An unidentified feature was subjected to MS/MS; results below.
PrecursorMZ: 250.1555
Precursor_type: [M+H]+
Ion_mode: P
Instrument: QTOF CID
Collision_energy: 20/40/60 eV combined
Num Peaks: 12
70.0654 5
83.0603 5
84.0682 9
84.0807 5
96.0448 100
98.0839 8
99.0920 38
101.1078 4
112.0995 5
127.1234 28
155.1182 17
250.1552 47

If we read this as [M+H]+, the neutral should be 250.1555 - 1.0073 = 249.1482 Da.
Formula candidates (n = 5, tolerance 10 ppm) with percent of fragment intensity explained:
C13H19N3O2 +2.0 ppm, 100%
C10H20FN3O3 -2.6 ppm, 55%
C11H24NO3P -4.6 ppm, 5%
C8H20ClN7 +5.4 ppm, 55%
The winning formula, C13H19N3O2, shows a +2.0 ppm deviation and RDBE 6.
Breaking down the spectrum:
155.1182 C8H15N2O+, loss of C5H5NO
127.1234 C7H15N2+, loss of C6H5NO2
112.0995 C6H12N2+, loss of C7H8NO2
99.0920 C5H11N2+, loss of C8H9NO2
98.0839 C5H10N2+, loss of C8H10NO2
96.0448 C5H6NO+, loss of C8H14N2O
84.0807 C5H10N+, loss of C8H10N2O2
84.0682 C4H8N2+, loss of C9H12NO2
70.0654 C4H8N+, loss of C9H12N2O2
Fragment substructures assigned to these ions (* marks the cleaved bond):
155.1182 *C(C)C(=O)N1CCNCC1C
99.0920 *N1CCNCC1C
98.0839 *N1CCNCC1C
96.0448 *Oc1cccnc1
What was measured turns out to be CC(Oc1cccnc1)C(=O)N1CCNCC1C, i.e. C13H19N3O2.
